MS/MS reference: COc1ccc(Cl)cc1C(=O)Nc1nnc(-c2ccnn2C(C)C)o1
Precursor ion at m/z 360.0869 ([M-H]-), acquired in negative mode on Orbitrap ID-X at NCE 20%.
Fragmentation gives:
m/z	rel. int.
149.0819	36
177.0767	25
181.0162	4
209.0106	100
303.0648	3
360.0844	90
